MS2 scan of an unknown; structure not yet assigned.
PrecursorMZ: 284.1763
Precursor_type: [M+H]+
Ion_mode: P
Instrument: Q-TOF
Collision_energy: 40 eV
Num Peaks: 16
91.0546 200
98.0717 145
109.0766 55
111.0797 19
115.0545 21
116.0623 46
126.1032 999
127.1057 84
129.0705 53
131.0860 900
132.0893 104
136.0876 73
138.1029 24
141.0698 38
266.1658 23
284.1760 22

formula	C17H21N3O
smiles	CCc1n[nH]c(NC(=O)C2CCc3ccccc3C2)c1C
name	N-(3-ethyl-4-methyl-1H-pyrazol-5-yl)-1,2,3,4-tetrahydronaphthalene-2-carboxamide
